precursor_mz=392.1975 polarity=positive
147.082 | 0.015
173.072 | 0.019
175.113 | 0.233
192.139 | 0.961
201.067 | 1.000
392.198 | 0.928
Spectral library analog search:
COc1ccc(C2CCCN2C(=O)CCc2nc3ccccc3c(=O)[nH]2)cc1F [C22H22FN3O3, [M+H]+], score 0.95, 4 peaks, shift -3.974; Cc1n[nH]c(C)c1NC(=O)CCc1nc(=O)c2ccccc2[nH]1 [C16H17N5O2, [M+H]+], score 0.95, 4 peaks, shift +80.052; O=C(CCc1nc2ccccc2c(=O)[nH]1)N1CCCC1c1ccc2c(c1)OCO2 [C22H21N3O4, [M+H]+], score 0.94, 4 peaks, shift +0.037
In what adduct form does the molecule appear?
[M+H]+
Predicted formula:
C23H25N3O3
Give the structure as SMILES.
CCOc1ccc(C2CCCN2C(=O)CCc2nc3ccccc3c(=O)[nH]2)cc1
Known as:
2-{3-[2-(4-ethoxyphenyl)pyrrolidin-1-yl]-3-oxopropyl}-3,4-dihydroquinazolin-4-one
MS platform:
Bruker timsTOF Pro 2
Energy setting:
20 eV
CCS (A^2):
201.1
